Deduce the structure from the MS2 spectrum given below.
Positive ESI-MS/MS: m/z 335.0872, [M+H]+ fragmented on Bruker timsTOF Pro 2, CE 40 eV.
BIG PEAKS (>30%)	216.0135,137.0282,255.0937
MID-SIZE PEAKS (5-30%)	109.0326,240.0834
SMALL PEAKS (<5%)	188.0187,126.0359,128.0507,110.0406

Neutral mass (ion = [M+H]+): 335.0872 - 1.0073 = 334.0799 Da.
Taking C16H15FN2O3S from the 98 candidates at 10 ppm (+3.5 ppm error, RDBE 10).
Assign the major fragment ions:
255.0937 C15H12FN2O+, loss of CH4O2S
216.0135 C8H7FNO3S+, loss of C8H9N
188.0187 C7H7FNO2S+, loss of C9H9NO
The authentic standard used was N-[5-(2,3-dihydro-1H-indole-1-carbonyl)-2-fluorophenyl]methanesulfonamide, C16H15FN2O3S, SMILES CS(=O)(=O)Nc1cc(C(=O)N2CCc3ccccc32)ccc1F.
